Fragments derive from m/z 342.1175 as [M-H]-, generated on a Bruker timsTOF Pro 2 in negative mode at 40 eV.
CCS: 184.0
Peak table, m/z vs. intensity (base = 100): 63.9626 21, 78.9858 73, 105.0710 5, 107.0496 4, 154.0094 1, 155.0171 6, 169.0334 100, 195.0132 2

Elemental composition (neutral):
C19H21NO3S
Substructure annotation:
amide; benzene ring
Translate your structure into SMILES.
Cc1cccc(S(=O)(=O)CC(=O)NC(c2ccccc2)C2CC2)c1
What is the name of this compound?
N-[cyclopropyl(phenyl)methyl]-2-(3-methylbenzenesulfonyl)acetamide
